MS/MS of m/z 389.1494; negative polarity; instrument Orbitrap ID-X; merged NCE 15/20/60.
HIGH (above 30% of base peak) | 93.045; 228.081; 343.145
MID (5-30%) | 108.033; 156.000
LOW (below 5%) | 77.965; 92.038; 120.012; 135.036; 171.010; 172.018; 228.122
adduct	[M+HCOO]-
formula	C14H24N4O4S
groups	alcohol, sulfonamide, urea, pyridine
smiles	CCC(CO)NC(=O)Nc1ccc(S(=O)(=O)NC(C)(C)C)cn1
